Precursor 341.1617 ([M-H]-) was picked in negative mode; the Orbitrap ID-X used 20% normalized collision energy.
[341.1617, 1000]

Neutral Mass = 342.1692
Candidate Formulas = C18H22N4O3 (-0.6 ppm), C9H24FN8O3P (-1.0 ppm), C13H25F3N4OS (-3.3 ppm); 24 CHNOPSFCl formulas within 5 ppm
Formula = C18H22N4O3
Rdbe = 10
